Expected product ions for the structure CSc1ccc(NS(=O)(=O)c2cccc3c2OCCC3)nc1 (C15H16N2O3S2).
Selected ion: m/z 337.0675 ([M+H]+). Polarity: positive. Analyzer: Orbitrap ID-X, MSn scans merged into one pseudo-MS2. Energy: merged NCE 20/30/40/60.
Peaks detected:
LARGE, >30%:
140.0400, 125.0166, 92.0368, 81.0446
MEDIUM, 5-30%:
98.0058, 105.0333, 337.0670, 105.0697, 54.0338, 51.0229, 197.0264, 95.0490
